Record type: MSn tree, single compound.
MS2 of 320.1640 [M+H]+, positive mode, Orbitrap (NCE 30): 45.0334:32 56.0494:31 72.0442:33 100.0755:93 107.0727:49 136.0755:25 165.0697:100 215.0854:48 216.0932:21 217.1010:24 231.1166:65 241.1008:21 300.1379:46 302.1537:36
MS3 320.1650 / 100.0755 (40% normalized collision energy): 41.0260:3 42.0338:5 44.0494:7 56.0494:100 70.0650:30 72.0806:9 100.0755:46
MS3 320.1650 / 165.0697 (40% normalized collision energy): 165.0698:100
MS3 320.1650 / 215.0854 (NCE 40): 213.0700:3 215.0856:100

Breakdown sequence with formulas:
C21H22NO2+, minus C16H12O gives C5H10NO+
C21H22NO2+, minus C8H13NO2 gives C13H9+
C21H22NO2+, minus C4H11NO2 gives C17H11+
1. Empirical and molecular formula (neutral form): C21H21NO2
2. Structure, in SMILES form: OC1(CC#CCN2CCOCC2)c2ccccc2-c2ccccc21
